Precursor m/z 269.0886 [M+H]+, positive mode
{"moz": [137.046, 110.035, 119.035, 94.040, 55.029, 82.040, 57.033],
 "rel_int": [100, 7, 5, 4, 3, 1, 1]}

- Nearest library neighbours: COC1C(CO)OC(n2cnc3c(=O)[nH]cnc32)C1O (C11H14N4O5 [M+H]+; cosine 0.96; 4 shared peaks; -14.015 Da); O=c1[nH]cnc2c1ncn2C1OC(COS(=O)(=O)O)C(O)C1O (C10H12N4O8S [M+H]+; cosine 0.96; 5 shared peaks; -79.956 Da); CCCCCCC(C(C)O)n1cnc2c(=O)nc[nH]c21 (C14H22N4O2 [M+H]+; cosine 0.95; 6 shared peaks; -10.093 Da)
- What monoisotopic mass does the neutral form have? 268.0808
- Which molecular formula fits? C10H12N4O5
- Determine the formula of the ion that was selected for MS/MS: C10H13N4O5+
- Predicted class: Nucleosides, nucleotides, and analogues > Purine nucleosides
- What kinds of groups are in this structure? alcohol; imidazole; pyrimidine
- SMILES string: OC1C(O)C(CO)OC1n1cnc2c(=O)nc[nH]c21
- Proper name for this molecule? inosine
- Known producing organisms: Homo sapiens, Fritillaria thunbergii, Escherichia coli, Caenorhabditis elegans and others
- MS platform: Orbitrap ID-X
- Collision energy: merged NCE 15/20/60
